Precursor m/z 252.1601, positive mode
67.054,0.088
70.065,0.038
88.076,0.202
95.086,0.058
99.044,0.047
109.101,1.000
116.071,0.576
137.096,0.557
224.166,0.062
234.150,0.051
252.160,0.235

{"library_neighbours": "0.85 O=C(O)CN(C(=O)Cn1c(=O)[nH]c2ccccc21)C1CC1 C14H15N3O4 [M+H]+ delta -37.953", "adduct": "[M+H]+", "neutral_mass": "251.1521", "formula": "C14H21NO3", "smiles": "CC1(NC(=O)CC2CC3CCC2C3)CCOC1=O", "instrument": "Bruker timsTOF Pro 2", "collision_energy": "20 eV", "ccs": "159.2"}
